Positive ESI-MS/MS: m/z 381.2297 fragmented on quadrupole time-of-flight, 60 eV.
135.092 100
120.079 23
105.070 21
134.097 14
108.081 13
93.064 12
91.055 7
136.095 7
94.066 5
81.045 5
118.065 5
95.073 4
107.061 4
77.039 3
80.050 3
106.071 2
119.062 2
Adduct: [M+H]+
Candidate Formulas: C19H37FO2S2 (+1.4 ppm), C21H33ClN2O2 (-1.7 ppm), C16H30F2N4O4 (-2.9 ppm), C22H28N4O2 (+3.1 ppm), C18H34ClFN2O3 (-4.7 ppm); 41 CHNOPSFCl formulas within 10 ppm
Formula: C22H28N4O2
Fragments: 135.092 C8H11N2+; 134.097 C9H12N+; 105.070 C8H9+
Smiles: CC1CCc2n[nH]cc2C1C(=O)NCc1ccccc1CN(C)C(=O)C1CC1
